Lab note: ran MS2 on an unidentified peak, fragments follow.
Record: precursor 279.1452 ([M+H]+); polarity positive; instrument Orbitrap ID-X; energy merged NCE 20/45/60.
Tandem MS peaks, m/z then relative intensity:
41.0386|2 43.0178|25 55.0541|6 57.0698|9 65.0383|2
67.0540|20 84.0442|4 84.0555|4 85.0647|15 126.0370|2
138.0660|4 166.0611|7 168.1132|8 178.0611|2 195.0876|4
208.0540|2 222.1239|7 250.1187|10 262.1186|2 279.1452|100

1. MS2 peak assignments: 250.1187 C12H16N3O3+, 85.0647 C5H9O+, 67.0540 C5H7+, 57.0698 C4H9+, 43.0178 C2H3O+
2. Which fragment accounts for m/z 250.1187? C12H16N3O3+
3. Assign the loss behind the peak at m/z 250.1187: CH3N
4. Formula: C13H18N4O3
5. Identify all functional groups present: amide; lactam; pyrazole
6. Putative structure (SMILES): O=C1CC(C(=O)Nc2cnn(CC3CCCO3)c2)CN1
